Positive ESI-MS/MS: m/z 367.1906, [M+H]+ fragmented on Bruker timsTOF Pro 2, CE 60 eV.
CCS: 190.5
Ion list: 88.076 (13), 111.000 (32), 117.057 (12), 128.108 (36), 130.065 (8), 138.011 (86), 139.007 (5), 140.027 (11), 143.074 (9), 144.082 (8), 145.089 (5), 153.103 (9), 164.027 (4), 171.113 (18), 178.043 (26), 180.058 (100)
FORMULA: C18H27ClN4O2
SMILES: C1CN(C(C)CNC(=O)NC2CCN(c3ccc(Cl)cc3)C2)CCO1
NAME: 3-[1-(4-chlorophenyl)pyrrolidin-3-yl]-1-[2-(morpholin-4-yl)propyl]urea
